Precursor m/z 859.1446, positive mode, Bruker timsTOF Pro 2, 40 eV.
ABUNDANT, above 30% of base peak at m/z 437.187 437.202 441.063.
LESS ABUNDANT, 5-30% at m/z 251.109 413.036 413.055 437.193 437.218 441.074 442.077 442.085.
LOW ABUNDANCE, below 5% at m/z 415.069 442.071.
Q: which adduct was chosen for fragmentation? [2M+Na]+. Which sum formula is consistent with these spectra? C18H18N4O4S2. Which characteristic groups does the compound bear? amide; sulfonamide; benzene ring; piperidine; furan. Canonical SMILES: O=C(Nc1ccc(-c2csnn2)cc1)c1ccc(S(=O)(=O)N2CCCCC2)o1.
